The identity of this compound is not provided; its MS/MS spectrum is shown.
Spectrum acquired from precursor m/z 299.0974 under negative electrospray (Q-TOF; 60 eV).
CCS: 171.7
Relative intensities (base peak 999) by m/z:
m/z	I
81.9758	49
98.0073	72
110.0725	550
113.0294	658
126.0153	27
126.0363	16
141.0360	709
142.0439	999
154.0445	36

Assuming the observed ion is [M-H]-, M is 299.0974 + 1.0073 = 300.1047 Da.
Tolerance 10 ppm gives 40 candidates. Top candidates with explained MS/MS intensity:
C7H18ClFN8S -0.3 ppm, 100%
C15H16N4OS +0.6 ppm, 100%
C12H17FN4O2S -3.2 ppm, 100%
Result: C15H16N4OS (+0.6 ppm, RDBE 10). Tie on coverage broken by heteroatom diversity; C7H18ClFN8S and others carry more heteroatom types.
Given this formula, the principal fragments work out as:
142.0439 C5H8N3S-, loss of C10H7NO
141.0360 C10H5O-, loss of C5H10N4S
110.0725 C5H8N3-, loss of C10H7NOS
98.0073 C4H4NS-, loss of C11H11N3O
81.9758 C3NS-, loss of C12H15N3O
Which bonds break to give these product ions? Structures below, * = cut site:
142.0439 *Sc1n[nH]c(C(C)C)n1
110.0725 *c1n[nH]c(C(C)C)n1
The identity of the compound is CC(C)c1nc(SCc2ncc(-c3ccccc3)o2)n[nH]1, formula C15H16N4OS.
